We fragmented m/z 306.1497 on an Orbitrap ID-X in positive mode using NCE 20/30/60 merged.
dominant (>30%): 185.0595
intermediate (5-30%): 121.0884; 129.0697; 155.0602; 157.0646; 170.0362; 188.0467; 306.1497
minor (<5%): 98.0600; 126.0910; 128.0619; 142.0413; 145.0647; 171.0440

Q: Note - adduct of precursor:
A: [M+H]+
Q: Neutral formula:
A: C20H19NO2
Q: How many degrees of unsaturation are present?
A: 12
Q: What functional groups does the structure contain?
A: amide, methoxy, benzene ring
Q: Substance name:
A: N-(2,4-dimethylphenyl)-1-methoxy-2-naphthamide
Q: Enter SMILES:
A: COc1c(C(=O)Nc2ccc(C)cc2C)ccc2ccccc12
